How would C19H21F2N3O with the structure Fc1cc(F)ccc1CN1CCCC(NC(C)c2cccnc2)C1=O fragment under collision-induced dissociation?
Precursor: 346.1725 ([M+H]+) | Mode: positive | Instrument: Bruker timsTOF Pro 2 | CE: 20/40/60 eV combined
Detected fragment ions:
70.0650, 8 C4H8N+
77.0384, 6 C6H5+
78.0342, 11 C5H4N+
79.0541, 4 C6H7+
80.0496, 4 C5H6N+
106.0655, 100 C7H8N+
108.0811, 19 C7H10N+
127.0358, 83 C7H5F2+
196.0935, 26 C11H12F2N+
223.1040, 5 C12H13F2N2+
241.1153, 86 C12H15F2N2O+
346.1726, 18 C19H22F2N3O+
